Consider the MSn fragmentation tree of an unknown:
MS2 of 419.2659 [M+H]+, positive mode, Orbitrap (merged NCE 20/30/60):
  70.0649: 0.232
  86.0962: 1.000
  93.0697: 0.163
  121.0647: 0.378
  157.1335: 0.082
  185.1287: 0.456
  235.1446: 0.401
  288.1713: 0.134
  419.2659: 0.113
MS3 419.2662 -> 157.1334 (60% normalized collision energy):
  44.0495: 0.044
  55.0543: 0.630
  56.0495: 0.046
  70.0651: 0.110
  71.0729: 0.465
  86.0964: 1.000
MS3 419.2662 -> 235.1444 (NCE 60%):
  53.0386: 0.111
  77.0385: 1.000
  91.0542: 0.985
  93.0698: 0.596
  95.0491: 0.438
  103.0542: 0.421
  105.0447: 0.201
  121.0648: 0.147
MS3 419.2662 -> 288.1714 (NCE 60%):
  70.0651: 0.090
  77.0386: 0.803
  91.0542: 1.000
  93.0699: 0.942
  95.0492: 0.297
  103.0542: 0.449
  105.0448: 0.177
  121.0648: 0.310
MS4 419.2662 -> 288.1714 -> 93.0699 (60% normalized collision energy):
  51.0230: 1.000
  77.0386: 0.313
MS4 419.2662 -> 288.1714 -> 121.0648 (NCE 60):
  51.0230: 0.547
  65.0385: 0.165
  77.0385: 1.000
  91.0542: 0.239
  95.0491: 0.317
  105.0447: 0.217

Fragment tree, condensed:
C22H35N4O4+ -(C14H18N2O3)-> C8H17N2O+
C22H35N4O4+ -(C9H16N2O2)-> C13H19N2O2+
C22H35N4O4+ -(C6H13NO2)-> C16H22N3O2+ -(C9H13N3O2)-> C7H9+
C22H35N4O4+ -(C6H13NO2)-> C16H22N3O2+ -(C8H13N3O)-> C8H9O+
- What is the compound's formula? C22H34N4O4
- Candidate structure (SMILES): CC=CC=CC=CC(=O)N(C)C(C(=O)NC(C)C(=O)N1CCCC1C(N)=O)C(C)C
